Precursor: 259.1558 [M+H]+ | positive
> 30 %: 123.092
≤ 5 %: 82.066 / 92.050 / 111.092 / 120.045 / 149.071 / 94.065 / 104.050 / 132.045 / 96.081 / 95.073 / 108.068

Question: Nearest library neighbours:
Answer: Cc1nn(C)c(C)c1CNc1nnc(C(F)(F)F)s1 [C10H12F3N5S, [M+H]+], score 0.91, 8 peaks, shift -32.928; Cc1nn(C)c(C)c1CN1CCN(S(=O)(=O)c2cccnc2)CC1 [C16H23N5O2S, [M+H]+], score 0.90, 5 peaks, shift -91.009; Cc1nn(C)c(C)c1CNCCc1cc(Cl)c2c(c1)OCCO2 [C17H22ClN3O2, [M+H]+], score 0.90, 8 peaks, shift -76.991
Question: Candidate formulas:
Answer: C14H18N4O (+1.8 ppm), C12H23N2O2P (-4.6 ppm), C13H22O5 (+7.0 ppm), C7H15FN10 (+7.8 ppm); 10 CHNOPSFCl formulas within 10 ppm
Question: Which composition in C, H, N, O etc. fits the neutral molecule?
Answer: C14H18N4O
Question: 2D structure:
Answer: Cc1nn(C)c(C)c1CNc1cccc(C(N)=O)c1
Question: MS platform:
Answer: Bruker timsTOF Pro 2
Question: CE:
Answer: 40 eV
Question: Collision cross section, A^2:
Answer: 156.2
